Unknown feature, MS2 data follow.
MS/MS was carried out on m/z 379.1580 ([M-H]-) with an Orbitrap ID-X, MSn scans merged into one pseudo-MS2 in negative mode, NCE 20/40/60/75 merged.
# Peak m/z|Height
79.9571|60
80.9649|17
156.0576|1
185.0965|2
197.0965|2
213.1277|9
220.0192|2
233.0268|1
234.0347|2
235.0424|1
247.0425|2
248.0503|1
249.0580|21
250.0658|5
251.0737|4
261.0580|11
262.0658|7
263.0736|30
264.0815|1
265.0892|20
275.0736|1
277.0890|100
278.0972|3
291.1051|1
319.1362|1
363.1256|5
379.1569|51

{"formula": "C20H28O5S", "class": "Prenol lipids / Diterpenoids", "groups": "carboxylic acid; sulfonic acid; benzene ring", "name": "Ecabet", "smiles": "CC(C)c1cc2c(cc1S(=O)(=O)O)C1(C)CCCC(C)(C(=O)O)C1CC2"}
